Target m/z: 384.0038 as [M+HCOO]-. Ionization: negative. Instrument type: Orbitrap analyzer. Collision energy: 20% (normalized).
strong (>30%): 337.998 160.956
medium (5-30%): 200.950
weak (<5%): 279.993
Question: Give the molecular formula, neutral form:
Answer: C15H11Cl2NO4
Question: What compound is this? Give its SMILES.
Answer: c1cc2c(cc1NC(=O)COc1ccc(Cl)cc1Cl)OCO2
